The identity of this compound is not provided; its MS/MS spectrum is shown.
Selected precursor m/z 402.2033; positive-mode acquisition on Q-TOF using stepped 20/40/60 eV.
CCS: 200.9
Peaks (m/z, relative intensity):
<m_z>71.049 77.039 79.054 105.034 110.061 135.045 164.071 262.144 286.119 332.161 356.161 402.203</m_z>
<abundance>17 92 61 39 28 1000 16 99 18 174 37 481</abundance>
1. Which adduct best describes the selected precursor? [M+H]+
2. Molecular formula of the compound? C21H27N3O5
3. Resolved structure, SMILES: CCOC1(c2nc(C3CCCO3)no2)CCN(Cc2cccc3c2OCO3)CC1
